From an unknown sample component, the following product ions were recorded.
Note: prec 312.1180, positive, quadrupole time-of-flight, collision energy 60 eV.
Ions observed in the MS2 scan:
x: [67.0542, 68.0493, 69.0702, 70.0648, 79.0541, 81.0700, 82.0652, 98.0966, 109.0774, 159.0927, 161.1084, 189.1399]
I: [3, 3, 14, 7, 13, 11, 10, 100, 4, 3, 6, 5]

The [M+H]+ assignment implies a neutral mass of 312.1180 - 1.0073 = 311.1107 Da.
Taking C14H18FN3O2S from the 39 candidates at 10 ppm (+1.1 ppm error, RDBE 7).
Product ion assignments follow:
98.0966 C6H12N+, loss of C8H7FN2O2S
82.0652 C5H8N+, loss of C9H11FN2O2S
81.0700 C6H9+, loss of C8H10FN3O2S
79.0541 C6H7+, loss of C8H12FN3O2S
70.0648 C4H8N+, loss of C10H11FN2O2S
69.0702 C5H9+, loss of C9H10FN3O2S
68.0493 C4H6N+, loss of C10H13FN2O2S
Substructures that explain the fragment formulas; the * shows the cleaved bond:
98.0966 *C1CCCNCC1
82.0652 *CCCNCC*
Formula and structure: C14H18FN3O2S; c1c(F)cc(S(=O)(=O)N(C)C2CCCNCC2)cc1C#N
